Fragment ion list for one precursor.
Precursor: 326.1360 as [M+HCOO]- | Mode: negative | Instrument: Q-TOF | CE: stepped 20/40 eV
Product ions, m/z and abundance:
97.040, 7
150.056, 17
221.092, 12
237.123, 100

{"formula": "C13H19N3O4", "groups": "amide; methoxy; urea; benzene ring", "smiles": "COc1ccc(OC)c(CNC(=O)C(C)NC(N)=O)c1"}
